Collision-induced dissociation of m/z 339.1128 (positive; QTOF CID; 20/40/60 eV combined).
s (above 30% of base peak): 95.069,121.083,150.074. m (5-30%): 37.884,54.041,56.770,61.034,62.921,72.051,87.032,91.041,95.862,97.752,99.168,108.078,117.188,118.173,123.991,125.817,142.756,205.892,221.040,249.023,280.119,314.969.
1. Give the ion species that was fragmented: [M+H]+
2. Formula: C14H18N4O4S
3. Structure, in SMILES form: CC(C)(c1nnn(Cc2cccc3c2OCCO3)n1)S(C)(=O)=O
